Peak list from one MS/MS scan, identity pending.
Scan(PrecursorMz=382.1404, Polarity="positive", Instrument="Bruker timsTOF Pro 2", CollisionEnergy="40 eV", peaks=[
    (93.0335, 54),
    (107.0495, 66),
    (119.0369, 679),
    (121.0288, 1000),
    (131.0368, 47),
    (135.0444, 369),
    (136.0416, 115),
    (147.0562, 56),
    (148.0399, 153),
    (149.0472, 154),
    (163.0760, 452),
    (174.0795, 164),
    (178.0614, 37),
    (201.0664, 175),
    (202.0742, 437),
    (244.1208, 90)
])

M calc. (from [M+H]+): 382.1404 - 1.0073 = 381.1331 Da
Accurate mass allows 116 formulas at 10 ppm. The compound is C20H19N3O5 (+1.7 ppm, 13 rings plus double bonds).
Consistent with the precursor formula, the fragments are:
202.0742 C11H10N2O2+, loss of C9H10NO3
201.0664 C11H9N2O2+, loss of C9H11NO3
174.0795 C10H10N2O+, loss of C10H10NO4
149.0472 C8H7NO2+, loss of C12H13N2O3
148.0399 C8H6NO2+, loss of C12H14N2O3
136.0416 C7H6NO2+, loss of C13H14N2O3
135.0444 C8H7O2+, loss of C12H13N3O3
121.0288 C7H5O2+, loss of C13H15N3O3
119.0369 C7H5NO+, loss of C13H15N2O4
Substructure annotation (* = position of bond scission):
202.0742 *c1nonc1-c1ccc(OC(C)C)cc1
201.0664 *c1nonc1-c1ccc(OC(C)C)cc1
135.0444 *C1COc2ccccc2O1
121.0288 *COc1ccccc1O*
Conclusion: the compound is CC(C)Oc1ccc(-c2nonc2NC(=O)C2COc3ccccc3O2)cc1, formula C20H19N3O5.
